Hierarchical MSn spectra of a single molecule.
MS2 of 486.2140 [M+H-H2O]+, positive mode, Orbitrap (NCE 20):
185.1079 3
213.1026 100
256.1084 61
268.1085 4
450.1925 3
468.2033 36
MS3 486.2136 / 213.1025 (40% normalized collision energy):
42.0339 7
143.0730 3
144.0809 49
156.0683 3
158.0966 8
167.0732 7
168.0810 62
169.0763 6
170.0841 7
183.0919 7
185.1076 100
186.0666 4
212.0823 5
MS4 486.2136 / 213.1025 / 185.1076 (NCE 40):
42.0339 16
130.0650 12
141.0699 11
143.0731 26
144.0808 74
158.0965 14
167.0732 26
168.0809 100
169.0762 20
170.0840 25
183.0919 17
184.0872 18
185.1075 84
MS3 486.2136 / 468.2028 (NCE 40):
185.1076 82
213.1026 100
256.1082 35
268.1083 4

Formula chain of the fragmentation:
C27H28N5O4+, minus C14H15N3O3 gives C13H13N2O+, minus CO gives C12H13N2+
C27H28N5O4+, minus H2O gives C27H26N5O3+
Which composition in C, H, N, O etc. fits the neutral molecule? C27H29N5O5
Predicted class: Organoheterocyclic compounds > Diazanaphthalenes > Benzodiazines
Elucidated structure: CC(C)C1(O)NC(=O)C(CC2(O)c3ccccc3N3C(=O)C(C)(C)NC32)n2c1nc1ccccc1c2=O
What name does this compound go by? Scequinadoline I
